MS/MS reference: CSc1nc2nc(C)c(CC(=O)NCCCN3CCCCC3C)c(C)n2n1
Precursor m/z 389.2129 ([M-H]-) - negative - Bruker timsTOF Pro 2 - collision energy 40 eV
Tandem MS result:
- abundant: 160.075,192.048,207.071 [C9H11N4S-]
- less abundant: 161.084 [C8H9N4-]
- low abundance: 159.067 [C8H7N4-]
Collision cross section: 189.5
